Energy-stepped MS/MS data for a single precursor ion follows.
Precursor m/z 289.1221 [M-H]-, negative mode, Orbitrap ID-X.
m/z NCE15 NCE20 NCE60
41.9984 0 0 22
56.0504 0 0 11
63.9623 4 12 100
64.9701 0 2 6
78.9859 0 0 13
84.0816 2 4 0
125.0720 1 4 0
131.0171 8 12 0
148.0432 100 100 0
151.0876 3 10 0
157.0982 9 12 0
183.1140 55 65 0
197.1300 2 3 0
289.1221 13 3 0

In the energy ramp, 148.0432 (C5H10NO2S-) starts as the base peak and 63.9623 (O2S-) ends as it.
{"formula": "C12H22N2O4S", "smiles": "COC1(CNC(=O)N2CCS(=O)(=O)CC2C)CCC1"}
